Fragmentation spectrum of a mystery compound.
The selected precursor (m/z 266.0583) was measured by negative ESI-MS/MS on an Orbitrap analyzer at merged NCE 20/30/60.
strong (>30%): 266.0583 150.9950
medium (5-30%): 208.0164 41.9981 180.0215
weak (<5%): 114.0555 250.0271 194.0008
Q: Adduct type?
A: [M-H]-
Q: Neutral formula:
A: C13H14ClNO3
Q: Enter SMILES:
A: CC(C)(O)CNC(=O)c1ccc(Cl)c2occc12
